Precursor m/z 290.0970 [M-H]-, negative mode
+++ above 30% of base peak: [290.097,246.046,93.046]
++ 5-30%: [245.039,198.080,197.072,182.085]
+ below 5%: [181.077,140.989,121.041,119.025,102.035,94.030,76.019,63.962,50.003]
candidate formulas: C14H17N3O2S (+0.4 ppm), C12H19FNO4P (+2.4 ppm), C9H20F3N3S2 (-2.7 ppm); 18 CHNOPSFCl formulas within 5 ppm
formula: C14H17N3O2S
precursor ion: C14H16N3O2S-
smiles: CN(C)S(=O)(=O)c1ccc(NCc2ccccc2)nc1
instrument: Orbitrap ID-X, MSn scans merged into one pseudo-MS2
collision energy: merged NCE 20/30/40/60
